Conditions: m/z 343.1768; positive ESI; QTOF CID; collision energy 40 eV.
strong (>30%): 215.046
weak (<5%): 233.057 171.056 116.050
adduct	[M+H]+
formula	C18H22N4O3
smiles	CN(C)C(CNC(=O)c1cc(C(=O)O)n(-c2ccccc2)n1)C1CC1
